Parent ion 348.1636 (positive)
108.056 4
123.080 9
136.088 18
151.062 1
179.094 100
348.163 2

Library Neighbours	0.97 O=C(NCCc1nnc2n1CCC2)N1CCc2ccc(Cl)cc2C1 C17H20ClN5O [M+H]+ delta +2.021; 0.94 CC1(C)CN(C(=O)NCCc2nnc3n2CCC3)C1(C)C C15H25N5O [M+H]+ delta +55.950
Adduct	[M+H]+
Formula	C17H19F2N5O
Fragments	179.094 C8H11N4O+; 108.056 C5H6N3+
Smiles	O=C(NCCc1nnc2n1CCC2)N1CCc2c(F)cc(F)cc2C1
Instrument	Bruker timsTOF Pro 2
Collision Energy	20/40/60 eV combined
Ccs	185.2
